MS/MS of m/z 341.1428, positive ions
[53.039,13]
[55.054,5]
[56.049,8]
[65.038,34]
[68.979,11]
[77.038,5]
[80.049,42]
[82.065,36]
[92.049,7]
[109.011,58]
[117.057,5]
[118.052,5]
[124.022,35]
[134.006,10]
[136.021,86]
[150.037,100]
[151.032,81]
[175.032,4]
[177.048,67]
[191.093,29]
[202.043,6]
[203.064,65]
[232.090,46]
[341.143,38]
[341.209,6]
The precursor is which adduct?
[M+H]+
Exact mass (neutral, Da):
340.1358
Possible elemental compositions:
C17H22ClFN2O2 (+0.4 ppm), C18H20N4OS (-0.8 ppm), C10H24N6O3S2 (+1.2 ppm); 31 CHNOPSFCl formulas within 5 ppm
Formula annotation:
C18H20N4OS
Annotate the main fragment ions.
232.090 C12H14N3S+, 203.064 C11H11N2S+, 177.048 C9H9N2S+, 151.032 C7H7N2S+, 136.021 C7H6NS+
Q: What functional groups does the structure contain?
tertiary amine; benzene ring; piperazine; thiazole
Which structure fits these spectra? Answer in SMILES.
N1(Cc2cc(C3CC3)on2)CCN(c2nc3ccccc3s2)CC1
Q: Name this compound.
2-{4-[(5-cyclopropyl-1,2-oxazol-3-yl)methyl]piperazin-1-yl}-1,3-benzothiazole
Instrument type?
Orbitrap ID-X, MSn scans merged into one pseudo-MS2
Collision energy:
merged NCE 20/40/45/60
